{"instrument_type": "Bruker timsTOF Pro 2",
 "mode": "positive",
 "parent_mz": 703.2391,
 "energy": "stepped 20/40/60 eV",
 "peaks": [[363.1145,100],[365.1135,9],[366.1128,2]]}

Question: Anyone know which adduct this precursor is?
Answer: [2M+Na]+
Question: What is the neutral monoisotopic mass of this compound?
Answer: 340.1245
Question: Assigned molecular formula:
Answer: C19H20N2O2S
